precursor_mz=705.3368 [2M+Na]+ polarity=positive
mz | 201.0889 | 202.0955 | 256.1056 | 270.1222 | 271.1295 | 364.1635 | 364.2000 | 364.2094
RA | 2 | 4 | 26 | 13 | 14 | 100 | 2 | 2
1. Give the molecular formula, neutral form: C19H23N3O3
2. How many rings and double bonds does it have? 10
3. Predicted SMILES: n1cc(N2CCOCC2)ccc1NC(=O)C(CC)Oc1ccccc1
4. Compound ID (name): N-[5-(morpholin-4-yl)pyridin-2-yl]-2-phenoxybutanamide
5. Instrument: Bruker timsTOF Pro 2
6. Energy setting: 60 eV
7. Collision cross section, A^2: 277.2
